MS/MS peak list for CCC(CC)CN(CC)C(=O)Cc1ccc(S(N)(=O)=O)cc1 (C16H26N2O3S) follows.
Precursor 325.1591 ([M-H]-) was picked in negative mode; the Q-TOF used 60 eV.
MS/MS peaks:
169.0206 (100) 119.0614 (43) 79.9817 (33) 63.9625 (31) 78.9734 (30) 147.0932 (29) 161.0716 (26) 211.0535 (12)
CCS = 185.3
